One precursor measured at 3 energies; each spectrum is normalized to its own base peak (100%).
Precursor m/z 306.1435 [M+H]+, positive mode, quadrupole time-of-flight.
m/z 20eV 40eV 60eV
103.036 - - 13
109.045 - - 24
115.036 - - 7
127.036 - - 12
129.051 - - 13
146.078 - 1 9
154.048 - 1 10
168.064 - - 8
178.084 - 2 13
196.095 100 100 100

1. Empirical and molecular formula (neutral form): C13H18F3N3O2
2. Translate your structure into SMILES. OC1(C(F)(F)F)CCCN(Cc2nc(C3CC3)no2)CC1
